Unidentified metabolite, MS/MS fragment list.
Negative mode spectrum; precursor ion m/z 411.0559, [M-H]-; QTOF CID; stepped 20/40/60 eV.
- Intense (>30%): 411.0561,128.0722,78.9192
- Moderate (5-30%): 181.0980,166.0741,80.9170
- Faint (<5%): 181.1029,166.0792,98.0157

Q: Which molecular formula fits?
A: C17H21BrN2O5
Q: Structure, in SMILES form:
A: O=C(c1cc(OC)ccc1Br)N(C)CC(=O)N1CCCC(C(=O)O)C1
